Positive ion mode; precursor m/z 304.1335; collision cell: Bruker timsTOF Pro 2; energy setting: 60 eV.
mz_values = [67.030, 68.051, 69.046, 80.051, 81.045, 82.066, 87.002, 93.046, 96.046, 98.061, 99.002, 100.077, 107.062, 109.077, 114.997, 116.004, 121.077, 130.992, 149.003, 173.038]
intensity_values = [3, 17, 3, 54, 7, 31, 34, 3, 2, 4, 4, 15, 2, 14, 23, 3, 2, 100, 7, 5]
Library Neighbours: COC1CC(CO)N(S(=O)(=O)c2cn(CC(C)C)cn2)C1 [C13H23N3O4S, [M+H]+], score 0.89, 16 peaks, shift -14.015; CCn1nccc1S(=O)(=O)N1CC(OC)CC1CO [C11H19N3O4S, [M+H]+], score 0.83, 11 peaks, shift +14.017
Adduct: [M+H]+
Candidate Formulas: C12H21N3O4S (+3.1 ppm), C15H18ClN5 (+3.8 ppm), C7H22ClN7O2S (+5.9 ppm), C13H22FN3S2 (+7.6 ppm); 37 CHNOPSFCl formulas within 10 ppm
Formula: C12H21N3O4S
Smiles: COC1CC(CO)N(S(=O)(=O)c2cn(C(C)C)cn2)C1
